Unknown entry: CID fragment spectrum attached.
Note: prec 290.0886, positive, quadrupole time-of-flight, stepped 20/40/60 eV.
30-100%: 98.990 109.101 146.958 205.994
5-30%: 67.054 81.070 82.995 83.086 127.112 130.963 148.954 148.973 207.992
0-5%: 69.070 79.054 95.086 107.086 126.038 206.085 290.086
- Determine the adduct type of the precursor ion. [M+H-H2O]+
- Which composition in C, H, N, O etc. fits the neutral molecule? C12H21NO4S2
- Which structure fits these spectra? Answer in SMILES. CC(C)(C)C(O)CC(CO)NS(=O)(=O)c1cccs1
